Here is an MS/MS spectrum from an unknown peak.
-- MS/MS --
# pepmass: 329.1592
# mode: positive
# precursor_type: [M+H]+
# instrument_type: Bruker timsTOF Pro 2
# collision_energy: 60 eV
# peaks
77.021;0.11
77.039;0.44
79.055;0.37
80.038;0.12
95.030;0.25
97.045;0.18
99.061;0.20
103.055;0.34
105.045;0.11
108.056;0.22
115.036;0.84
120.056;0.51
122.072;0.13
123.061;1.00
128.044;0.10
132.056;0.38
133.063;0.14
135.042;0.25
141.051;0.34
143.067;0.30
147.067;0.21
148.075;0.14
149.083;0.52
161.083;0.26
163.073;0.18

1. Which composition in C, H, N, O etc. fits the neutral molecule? C15H19F3N4O
2. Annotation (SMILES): Cc1cc2c(NCC3(O)CCCC(C(F)(F)F)C3)nccn2n1
